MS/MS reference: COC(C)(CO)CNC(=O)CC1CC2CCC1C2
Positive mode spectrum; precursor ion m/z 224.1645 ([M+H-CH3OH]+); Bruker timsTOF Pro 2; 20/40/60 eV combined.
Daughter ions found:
> 67.0549 = 2 (C5H7+)
> 81.0710 = 5 (C6H9+)
> 88.0765 = 9 (C4H10NO+)
> 93.0701 = 2 (C7H9+)
> 95.0860 = 21 (C7H11+)
> 109.1020 = 30 (C8H13+)
> 137.0970 = 19 (C9H13O+)
> 154.1234 = 24 (C9H16NO+)
> 206.1543 = 8 (C13H20NO+)
> 224.1651 = 100 (C13H22NO2+)
